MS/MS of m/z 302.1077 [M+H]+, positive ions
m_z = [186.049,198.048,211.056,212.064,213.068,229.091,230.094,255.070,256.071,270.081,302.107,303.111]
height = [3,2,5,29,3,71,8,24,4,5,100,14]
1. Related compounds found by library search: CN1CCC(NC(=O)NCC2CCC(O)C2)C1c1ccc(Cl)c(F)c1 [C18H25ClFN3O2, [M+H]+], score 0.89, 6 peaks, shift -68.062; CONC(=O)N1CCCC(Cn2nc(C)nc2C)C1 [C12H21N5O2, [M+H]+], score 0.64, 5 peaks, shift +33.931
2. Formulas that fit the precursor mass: C13H17ClFN3O2 (+3.6 ppm), C9H15F4N5S (+6.6 ppm), C8H15ClF3N7 (-8.4 ppm); 38 CHNOPSFCl formulas within 10 ppm
3. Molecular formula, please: C13H17ClFN3O2
4. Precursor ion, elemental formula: C13H18ClFN3O2+
5. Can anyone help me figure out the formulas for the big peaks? 270.081 C12H14ClFN3O+, 255.070 C12H13ClFN2O+, 229.091 C11H15ClFN2+, 212.064 C11H12ClFN+, 211.056 C11H11ClFN+
6. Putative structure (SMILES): CONC(=O)NC1CCN(C)C1c1ccc(Cl)c(F)c1
7. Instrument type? Bruker timsTOF Pro 2
8. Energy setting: 20 eV
9. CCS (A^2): 169.2
